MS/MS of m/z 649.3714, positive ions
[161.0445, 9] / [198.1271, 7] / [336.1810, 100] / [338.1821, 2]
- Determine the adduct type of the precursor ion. [2M+Na]+
- State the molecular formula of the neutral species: C17H23N5O
- Assign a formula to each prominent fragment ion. 161.0445 C5H6N4NaO+
- What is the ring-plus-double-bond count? 9
- Top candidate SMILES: Cn1ncnc1CNC(=O)NCC1(Cc2ccccc2)CCC1
- Which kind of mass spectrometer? Bruker timsTOF Pro 2
- Which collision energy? 60 eV
- CCS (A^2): 254.2
